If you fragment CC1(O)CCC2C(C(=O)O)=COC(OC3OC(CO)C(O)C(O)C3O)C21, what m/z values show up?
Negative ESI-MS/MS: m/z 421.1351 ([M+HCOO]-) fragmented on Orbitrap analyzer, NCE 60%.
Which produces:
strong (>30%): 59.0135 [C2H3O2-] 71.0135 [C3H3O2-] 107.0500 [C7H7O-] 125.0606 [C7H9O2-] 151.0763 [C9H11O2-]
medium (5-30%): 83.0499 [C5H7O-] 89.0242 [C3H5O3-] 101.0240 [C4H5O3-]
